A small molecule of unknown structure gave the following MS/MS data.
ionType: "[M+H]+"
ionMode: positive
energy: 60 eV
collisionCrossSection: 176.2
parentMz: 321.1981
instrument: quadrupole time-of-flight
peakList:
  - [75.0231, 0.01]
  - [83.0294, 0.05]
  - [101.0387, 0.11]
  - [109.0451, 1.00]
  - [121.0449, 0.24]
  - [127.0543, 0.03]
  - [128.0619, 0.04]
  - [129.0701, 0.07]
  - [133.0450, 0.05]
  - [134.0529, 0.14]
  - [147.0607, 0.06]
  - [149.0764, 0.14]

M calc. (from [M+H]+): 321.1981 - 1.0073 = 320.1908 Da
Entry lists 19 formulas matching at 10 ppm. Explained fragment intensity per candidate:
C11H25FN8S +0.4 ppm, 56%
C18H25FN2O2 +2.6 ppm, 100%
C11H22F2N8O +7.4 ppm, 65%
C13H23F3N6 -8.8 ppm, 65%
C18H25FN2O2 explains the most fragment signal, so it is taken as the formula (+2.6 ppm, 7 rings plus double bonds).
Taking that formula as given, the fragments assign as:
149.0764 C10H10F+, loss of C8H16N2O2
147.0607 C10H8F+, loss of C8H18N2O2
134.0529 C9H7F+, loss of C9H19N2O2
133.0450 C9H6F+, loss of C9H20N2O2
129.0701 C10H9+, loss of C8H17FN2O2
128.0619 C10H8+, loss of C8H18FN2O2
121.0449 C8H6F+, loss of C10H20N2O2
109.0451 C7H6F+, loss of C11H20N2O2; fluorobenzyl
101.0387 C8H5+, loss of C10H21FN2O2
Substructures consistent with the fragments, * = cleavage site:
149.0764 *C1(c2cccc(F)c2)CCC1
147.0607 *C1(c2cccc(F)c2)CCC1
129.0701 *c1cccc(C2(*)CCC2)c1
128.0619 *c1cccc(C2(*)CCC2)c1
Annotation: CC(O)CN1CCN(C(=O)C2(c3cccc(F)c3)CCC2)CC1, C18H25FN2O2
